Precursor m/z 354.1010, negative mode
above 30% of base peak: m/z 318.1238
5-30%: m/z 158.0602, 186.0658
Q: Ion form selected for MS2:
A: [M+Cl]-
Q: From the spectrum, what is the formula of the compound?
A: C19H17N3O2
Q: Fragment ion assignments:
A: 318.1238 C19H16N3O2-
Q: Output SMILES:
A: O=C(CCc1ccccc1)NN=Cc1ccc2cccc(O)c2n1
Q: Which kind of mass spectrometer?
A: Orbitrap ID-X
Q: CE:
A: stepped or merged NCE 15/20/60
